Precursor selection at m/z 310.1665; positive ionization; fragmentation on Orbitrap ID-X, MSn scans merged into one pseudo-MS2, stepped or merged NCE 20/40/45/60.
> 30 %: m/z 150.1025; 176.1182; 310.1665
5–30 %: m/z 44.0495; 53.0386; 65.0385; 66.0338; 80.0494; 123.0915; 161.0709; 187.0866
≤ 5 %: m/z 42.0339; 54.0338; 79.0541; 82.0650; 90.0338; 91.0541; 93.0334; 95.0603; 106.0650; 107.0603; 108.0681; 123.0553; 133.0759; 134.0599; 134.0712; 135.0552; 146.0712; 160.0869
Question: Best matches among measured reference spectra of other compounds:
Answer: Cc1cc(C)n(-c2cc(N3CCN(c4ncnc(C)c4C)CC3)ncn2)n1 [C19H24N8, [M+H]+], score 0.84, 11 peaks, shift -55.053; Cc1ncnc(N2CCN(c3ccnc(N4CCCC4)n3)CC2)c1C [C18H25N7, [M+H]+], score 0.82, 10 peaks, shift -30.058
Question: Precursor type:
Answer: [M+H]+
Question: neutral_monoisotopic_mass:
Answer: 309.1590
Question: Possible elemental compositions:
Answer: C9H21ClFN9 (-0.1 ppm), C17H19N5O (+0.9 ppm), C14H20FN5O2 (-2.8 ppm), C15H24N3O2P (-4.5 ppm); 9 CHNOPSFCl formulas within 5 ppm
Question: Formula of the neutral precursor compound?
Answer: C17H19N5O
Question: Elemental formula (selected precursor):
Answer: C17H20N5O+
Question: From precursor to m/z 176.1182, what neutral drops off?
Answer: C7H6N2O
Question: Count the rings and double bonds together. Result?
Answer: 11
Question: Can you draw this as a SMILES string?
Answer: Cc1ncnc(N2CCN(c3nc4ccccc4o3)CC2)c1C
